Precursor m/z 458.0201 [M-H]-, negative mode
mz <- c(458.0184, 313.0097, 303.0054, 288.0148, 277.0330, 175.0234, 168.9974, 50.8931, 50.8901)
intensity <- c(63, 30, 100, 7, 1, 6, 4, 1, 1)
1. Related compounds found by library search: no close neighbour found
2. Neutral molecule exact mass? 459.0277
3. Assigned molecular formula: C18H11Cl2F4N5O
4. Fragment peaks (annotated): 303.0054 C11H4ClF4N4-; 175.0234 C5H2F3N4-; 168.9974 C7H3ClFN2-
5. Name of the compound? Parimifasor
6. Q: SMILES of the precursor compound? O=C(NC(=Nc1cc(C(F)(F)F)[nH]n1)Nc1cc(F)cc(Cl)c1)c1cccc(Cl)c1
7. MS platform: Orbitrap ID-X
8. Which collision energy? NCE 20
